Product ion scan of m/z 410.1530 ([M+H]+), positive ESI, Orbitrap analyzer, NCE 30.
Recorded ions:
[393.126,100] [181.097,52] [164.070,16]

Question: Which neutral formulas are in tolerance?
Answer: C22H23N3O3S (-0.7 ppm), C19H21F2N3O5 (+1.9 ppm), C13H23N5O10 (+3.0 ppm), C24H24ClNO3 (+3.1 ppm), C10H26F2N7O4PS (-3.8 ppm); 71 CHNOPSFCl formulas within 5 ppm
Question: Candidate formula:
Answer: C22H23N3O3S
Question: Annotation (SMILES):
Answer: NC(=O)C1CCN(C2CC(=O)N(c3ccccc3Sc3ccccc3)C2=O)CC1
